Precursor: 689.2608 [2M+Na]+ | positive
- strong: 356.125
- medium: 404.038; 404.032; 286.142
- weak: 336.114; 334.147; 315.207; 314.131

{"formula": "C16H19F4NO2", "instrument": "Bruker timsTOF Pro 2", "collision_energy": "20/40/60 eV combined", "ccs": "239.5"}
